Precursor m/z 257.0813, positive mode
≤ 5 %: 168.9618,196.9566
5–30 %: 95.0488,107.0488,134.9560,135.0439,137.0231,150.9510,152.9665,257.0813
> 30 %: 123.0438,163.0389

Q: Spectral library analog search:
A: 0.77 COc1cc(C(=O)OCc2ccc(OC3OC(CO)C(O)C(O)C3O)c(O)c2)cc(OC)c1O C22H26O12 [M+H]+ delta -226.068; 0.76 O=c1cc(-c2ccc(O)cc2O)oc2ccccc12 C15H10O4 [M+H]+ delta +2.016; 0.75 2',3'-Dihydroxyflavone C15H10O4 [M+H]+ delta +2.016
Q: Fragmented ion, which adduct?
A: [M+H]+
Q: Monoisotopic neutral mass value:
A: 256.0736
Q: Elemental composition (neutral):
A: C15H12O4
Q: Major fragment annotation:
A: 163.0389 C9H7O3+; 123.0438 C7H7O2+; 107.0488 C7H7O+
Q: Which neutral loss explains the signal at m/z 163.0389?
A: C6H6O
Q: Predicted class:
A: Isoflavans
Q: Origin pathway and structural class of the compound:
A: Shikimates and Phenylpropanoids > Isoflavonoids
Q: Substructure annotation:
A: ketone, phenol, benzene ring
Q: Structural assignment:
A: O=C1c2ccc(O)cc2OCC1c1ccc(O)cc1
Q: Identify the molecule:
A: s-dihydrodaidzein
Q: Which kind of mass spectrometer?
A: Orbitrap ID-X
Q: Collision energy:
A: NCE 30%
